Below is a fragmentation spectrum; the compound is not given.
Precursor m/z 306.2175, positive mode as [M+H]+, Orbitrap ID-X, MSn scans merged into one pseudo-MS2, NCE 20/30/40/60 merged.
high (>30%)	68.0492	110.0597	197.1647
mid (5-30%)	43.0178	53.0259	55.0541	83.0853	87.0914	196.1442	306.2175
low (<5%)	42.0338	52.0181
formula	C17H27N3O2
smiles	Cc1noc(C)c1CN1CCN(C(=O)C2CCCCC2)CC1
